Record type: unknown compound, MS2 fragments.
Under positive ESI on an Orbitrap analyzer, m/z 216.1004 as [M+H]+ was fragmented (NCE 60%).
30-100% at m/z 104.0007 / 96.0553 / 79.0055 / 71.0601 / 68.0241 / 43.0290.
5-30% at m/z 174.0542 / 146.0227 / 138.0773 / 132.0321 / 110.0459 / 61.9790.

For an [M+H]+ ion, the uncharged species has mass 216.1004 - 1.0073 = 215.0931 Da.
Got 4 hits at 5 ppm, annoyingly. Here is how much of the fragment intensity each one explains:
C6H10FN7O +0.2 ppm, 65%
C8H14ClN5 -3.0 ppm, 100%
C11H12F3N +4.4 ppm, 0%
In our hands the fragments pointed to C8H14ClN5: -3.0 ppm, RDBE 4.
How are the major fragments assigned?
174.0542 C5H9ClN5+, loss of propene (C3H6)
146.0227 C3H5ClN5+, loss of C5H10
138.0773 C5H8N5+, loss of C3H7Cl
110.0459 C3H4N5+, loss of C5H11Cl
Final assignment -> atrazine, C8H14ClN5, CCNc1nc(Cl)nc(NC(C)C)n1
Chemical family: Triazines / 1,3,5-triazines
